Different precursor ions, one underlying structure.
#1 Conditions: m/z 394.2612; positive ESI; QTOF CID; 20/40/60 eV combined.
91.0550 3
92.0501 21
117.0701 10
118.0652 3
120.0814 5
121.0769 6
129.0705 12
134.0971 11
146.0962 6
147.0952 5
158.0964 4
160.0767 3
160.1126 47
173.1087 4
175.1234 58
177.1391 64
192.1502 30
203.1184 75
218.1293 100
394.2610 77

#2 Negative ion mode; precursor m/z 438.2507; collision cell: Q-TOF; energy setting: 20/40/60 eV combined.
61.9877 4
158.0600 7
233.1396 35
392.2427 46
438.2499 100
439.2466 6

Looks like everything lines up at 393.2539 from 394.2612 as [M+H]+; 393.2525 from 438.2507 as [M+HCOO]- neutral.
Deduce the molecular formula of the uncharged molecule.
C23H31N5O
Interpreted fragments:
from the [M+H]+ precursor, 218.1293 C12H16N3O+; 203.1184 C12H15N2O+; 177.1391 C11H17N2+; 175.1234 C11H15N2+; 160.1126 C11H14N+
What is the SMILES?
CN1CCC(NC(=O)NC2CCN(Cc3ccncc3)CC2)C1c1ccccc1
